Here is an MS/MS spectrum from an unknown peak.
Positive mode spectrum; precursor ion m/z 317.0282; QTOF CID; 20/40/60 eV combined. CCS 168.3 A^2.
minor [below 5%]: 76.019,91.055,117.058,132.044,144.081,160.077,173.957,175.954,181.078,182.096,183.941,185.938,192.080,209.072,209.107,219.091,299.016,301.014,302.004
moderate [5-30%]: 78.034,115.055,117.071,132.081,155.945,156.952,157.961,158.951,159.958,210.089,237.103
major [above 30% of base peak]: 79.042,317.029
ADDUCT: [M+H]+
FORMULA: C15H13BrN2O
SMILES: O=C(Nc1ccc2c(c1)CCC2)c1cncc(Br)c1
